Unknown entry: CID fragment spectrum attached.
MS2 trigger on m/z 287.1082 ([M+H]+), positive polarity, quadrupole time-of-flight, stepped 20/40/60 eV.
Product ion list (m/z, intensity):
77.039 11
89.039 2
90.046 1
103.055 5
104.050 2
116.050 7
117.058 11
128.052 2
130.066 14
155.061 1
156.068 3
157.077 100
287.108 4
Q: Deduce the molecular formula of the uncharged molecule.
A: C13H14N6S
Q: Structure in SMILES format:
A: c1(N)nnc(SCc2ccn(-c3ccccc3)n2)n1C
